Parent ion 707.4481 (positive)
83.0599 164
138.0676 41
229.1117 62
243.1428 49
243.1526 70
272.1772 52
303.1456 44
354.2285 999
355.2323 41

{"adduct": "[2M+H]+", "formula": "C20H27N5O", "fragments": "354.2285 C20H28N5O+; 272.1772 C16H22N3O+; 138.0676 C6H8N3O+; 83.0599 C4H7N2+", "groups": "tertiary amine, urea, benzene ring, pyrrolidine, imidazole", "smiles": "Cn1cncc1CNC(=O)N1CCC2(CCN(Cc3ccccc3)C2)C1", "instrument": "Bruker timsTOF Pro 2", "collision_energy": "stepped 20/40/60 eV", "ccs": "259.9"}
